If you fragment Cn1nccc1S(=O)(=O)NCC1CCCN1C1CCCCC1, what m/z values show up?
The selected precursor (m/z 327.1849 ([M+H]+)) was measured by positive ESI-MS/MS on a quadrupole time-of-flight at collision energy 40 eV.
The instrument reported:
m/z       height %  Annotation
=============================
70.0661   12        C4H8N+
82.0660   5         C5H8N+
83.0611   7         C4H7N2+
83.0862   12        C6H11+
84.0815   100       C5H10N+
145.0068  9         C4H5N2O2S+
162.0337  24
163.0540  20
166.1595  9         C11H20N+
174.0330  2         C5H8N3O2S+
216.0809  3         C8H14N3O2S+
228.0811  3         C9H14N3O2S+
245.1072  60        C9H17N4O2S+
327.1854  4         C15H27N4O2S+
CCS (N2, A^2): 175.4
